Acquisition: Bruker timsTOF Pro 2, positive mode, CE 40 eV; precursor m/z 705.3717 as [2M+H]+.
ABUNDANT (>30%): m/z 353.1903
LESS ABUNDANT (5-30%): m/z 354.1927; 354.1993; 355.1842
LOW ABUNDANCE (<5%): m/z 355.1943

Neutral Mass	352.1821
Formula	C18H28N2O3S
Precursor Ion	C36H57N4O6S2+
